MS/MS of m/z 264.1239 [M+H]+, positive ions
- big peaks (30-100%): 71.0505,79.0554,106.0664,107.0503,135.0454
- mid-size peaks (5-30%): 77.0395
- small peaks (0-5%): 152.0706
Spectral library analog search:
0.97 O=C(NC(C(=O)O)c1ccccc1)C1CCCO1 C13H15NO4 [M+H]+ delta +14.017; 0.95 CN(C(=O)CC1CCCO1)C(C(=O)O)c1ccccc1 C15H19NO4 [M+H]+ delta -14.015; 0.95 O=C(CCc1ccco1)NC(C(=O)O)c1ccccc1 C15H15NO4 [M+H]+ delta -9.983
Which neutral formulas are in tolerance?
C15H13N5 (-1.8 ppm), C14H17NO4 (+3.3 ppm), C12H14FN5O (-6.1 ppm), C15H18FNS (+8.5 ppm), C5H16F3N7S (+10.0 ppm); 16 CHNOPSFCl formulas within 10 ppm
Molecular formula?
C14H17NO4
Annotate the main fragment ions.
152.0706 C8H10NO2+, 135.0454 C8H7O2+, 107.0503 C7H7O+, 106.0664 C7H8N+, 79.0554 C6H7+, 77.0395 C6H5+, 71.0505 C4H7O+
Structure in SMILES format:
O=C(CC1CCCO1)NC(C(=O)O)c1ccccc1
Instrument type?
Bruker timsTOF Pro 2
Which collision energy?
40 eV
Collision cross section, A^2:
161.1
